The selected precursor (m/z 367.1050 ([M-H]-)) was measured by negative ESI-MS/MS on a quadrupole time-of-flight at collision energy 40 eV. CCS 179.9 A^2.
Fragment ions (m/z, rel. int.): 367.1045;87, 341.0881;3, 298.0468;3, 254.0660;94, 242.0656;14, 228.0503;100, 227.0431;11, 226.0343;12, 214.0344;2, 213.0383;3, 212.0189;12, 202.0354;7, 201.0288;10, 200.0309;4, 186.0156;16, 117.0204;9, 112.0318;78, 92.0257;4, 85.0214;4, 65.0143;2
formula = C14H12F4N8
smiles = Fc1cnc(N2CCN(c3nc(C(F)(F)F)nc4[nH]cnc34)CC2)nc1
